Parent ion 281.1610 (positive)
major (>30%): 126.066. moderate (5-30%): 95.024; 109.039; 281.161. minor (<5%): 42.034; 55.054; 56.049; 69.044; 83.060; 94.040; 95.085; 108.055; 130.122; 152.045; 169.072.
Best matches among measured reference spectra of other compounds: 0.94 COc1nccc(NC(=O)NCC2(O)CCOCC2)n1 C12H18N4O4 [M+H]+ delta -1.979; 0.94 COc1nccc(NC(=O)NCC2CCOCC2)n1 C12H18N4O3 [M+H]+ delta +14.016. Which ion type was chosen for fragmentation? [M+H]+. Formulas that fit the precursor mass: C13H20N4O3 (+0.7 ppm), C11H22F2N4S (+1.4 ppm), C13H28O2S2 (+2.3 ppm), C10H21FN4O4 (-3.4 ppm), C8H21ClN8O (+3.7 ppm). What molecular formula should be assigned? C13H20N4O3. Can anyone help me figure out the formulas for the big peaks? 126.066 C5H8N3O+; 109.039 C5H5N2O+; 95.024 C4H3N2O+. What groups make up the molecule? methoxy, urea, pyrimidine. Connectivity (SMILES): COc1nccc(NC(=O)NC2CCOC(C)(C)C2)n1. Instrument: Orbitrap ID-X. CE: stepped or merged NCE 20/30/60.
